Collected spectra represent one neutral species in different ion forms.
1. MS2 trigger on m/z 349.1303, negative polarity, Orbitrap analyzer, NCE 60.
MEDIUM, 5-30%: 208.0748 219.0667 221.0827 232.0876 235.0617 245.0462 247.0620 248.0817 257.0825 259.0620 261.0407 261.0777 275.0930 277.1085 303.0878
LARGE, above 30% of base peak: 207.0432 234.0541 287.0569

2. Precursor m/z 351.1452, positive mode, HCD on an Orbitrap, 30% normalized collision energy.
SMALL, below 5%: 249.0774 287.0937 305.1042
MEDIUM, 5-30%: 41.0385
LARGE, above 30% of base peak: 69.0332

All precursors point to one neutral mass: 350.1376 from 349.1303 as [M-H]-; 350.1379 from 351.1452 as [M+H]+.
1. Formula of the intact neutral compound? C19H18N4O3
2. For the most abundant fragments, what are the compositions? from the [M+H]+ precursor, 305.1042 C17H13N4O2+; 287.0937 C17H11N4O+; 69.0332 C4H5O+; 41.0385 C3H5+
3. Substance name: JAK3-IN-6
4. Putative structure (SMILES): C=C(C)C(=O)Nc1cccc(-c2ncnc3[nH]cc(C(=O)OCC)c23)c1
